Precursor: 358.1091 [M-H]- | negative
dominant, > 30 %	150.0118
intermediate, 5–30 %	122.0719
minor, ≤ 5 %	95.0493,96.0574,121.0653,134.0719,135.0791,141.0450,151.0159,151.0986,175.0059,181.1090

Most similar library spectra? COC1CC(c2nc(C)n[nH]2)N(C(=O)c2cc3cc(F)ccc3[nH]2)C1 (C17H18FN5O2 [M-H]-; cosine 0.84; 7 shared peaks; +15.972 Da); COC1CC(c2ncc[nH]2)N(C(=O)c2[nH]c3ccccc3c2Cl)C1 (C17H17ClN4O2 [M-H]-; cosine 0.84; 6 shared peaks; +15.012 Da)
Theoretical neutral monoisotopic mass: 359.1149
Formula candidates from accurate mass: C17H18ClN5O2 (+4.1 ppm), C13H23ClFNO7 (+4.6 ppm), C12H16ClF2N9 (-6.0 ppm), C9H17ClF3N9O (-9.2 ppm); 89 CHNOPSFCl formulas within 10 ppm
Elemental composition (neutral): C17H18ClN5O2
Product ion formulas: 150.0118 C8H5ClN-; 134.0719 C7H8N3-; 122.0719 C6H8N3-
SMILES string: Cc1nnc(C2OCCC2CNC(=O)c2[nH]c3ccccc3c2Cl)[nH]1
Instrument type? Bruker timsTOF Pro 2
Collision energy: 60 eV
Collision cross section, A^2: 182.0
